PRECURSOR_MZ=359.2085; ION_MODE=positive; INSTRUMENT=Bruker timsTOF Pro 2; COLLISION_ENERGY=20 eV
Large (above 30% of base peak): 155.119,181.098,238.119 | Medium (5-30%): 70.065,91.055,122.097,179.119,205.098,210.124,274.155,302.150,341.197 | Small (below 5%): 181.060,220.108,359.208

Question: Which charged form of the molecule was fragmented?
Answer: [M+H]+
Question: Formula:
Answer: C19H26N4O3
Question: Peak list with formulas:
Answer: 302.150 C16H20N3O3+, 238.119 C11H16N3O3+, 205.098 C11H13N2O2+, 181.098 C9H13N2O2+, 155.119 C8H15N2O+
Question: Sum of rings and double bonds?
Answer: 9
Question: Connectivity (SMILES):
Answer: CN(Cc1ccccc1)C(=O)CNC(=O)N1CCCC1C(=O)NC1CC1
